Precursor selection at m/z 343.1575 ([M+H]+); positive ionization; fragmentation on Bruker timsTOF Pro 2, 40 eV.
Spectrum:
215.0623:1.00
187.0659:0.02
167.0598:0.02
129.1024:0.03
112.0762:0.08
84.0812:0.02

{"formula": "C18H19FN4O2", "fragments": "215.0623 C12H8FN2O+; 112.0762 C6H10NO+", "smiles": "NC(=O)C1CCN(C(=O)c2cccnc2Nc2cccc(F)c2)CC1"}
